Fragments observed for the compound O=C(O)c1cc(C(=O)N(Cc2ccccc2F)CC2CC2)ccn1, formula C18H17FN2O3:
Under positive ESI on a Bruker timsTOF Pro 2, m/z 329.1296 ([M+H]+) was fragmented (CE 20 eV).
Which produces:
≤ 5 % at m/z 109.046 [C7H6F+] / 206.099 [C12H13FNO+] / 229.077 [C13H10FN2O+] / 257.109 [C15H14FN2O+].
5–30 % at m/z 186.072 [C12H9FN+] / 200.052 / 301.135 [C17H18FN2O2+].
> 30 % at m/z 283.124 [C17H16FN2O+] / 311.119 [C18H16FN2O2+] / 329.130 [C18H18FN2O3+].
CCS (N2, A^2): 176.5
